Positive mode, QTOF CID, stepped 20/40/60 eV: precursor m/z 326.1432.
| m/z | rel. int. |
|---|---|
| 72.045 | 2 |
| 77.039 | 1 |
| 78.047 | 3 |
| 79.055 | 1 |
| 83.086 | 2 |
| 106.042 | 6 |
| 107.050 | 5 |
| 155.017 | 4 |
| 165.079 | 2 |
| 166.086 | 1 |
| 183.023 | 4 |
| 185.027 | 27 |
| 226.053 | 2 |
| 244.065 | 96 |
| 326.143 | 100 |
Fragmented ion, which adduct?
[M+H]+
What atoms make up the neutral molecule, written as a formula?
C16H23NO4S
Main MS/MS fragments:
244.065 C10H14NO4S+; 185.027 C8H9O3S+; 106.042 C7H6O+
What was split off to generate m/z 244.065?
C6H10
Groups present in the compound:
amide; sulfone; benzene ring
Putative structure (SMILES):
c1cc(OCC(=O)N(C)C2CCCCC2)ccc1S(C)(=O)=O
